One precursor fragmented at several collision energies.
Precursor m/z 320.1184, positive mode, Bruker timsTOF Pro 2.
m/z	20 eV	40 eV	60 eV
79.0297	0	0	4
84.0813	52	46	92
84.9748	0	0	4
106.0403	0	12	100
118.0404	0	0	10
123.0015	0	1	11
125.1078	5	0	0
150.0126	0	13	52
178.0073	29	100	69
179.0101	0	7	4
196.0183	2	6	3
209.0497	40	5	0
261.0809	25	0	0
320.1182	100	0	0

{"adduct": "[M+H]+", "fragments": "261.0809 C12H13N4OS+, 209.0497 C8H9N4OS+, 178.0073 C7H4N3OS+, 150.0126 C6H4N3S+, 123.0015 C5H3N2S+, 84.0813 C5H10N+", "formula": "C14H17N5O2S", "name": "N-methyl-N-(2-oxoazepan-3-yl)-2-(1H-pyrazol-4-yl)-1,3-thiazole-4-carboxamide", "smiles": "CN(C(=O)c1csc(-c2cn[nH]c2)n1)C1CCCCNC1=O"}
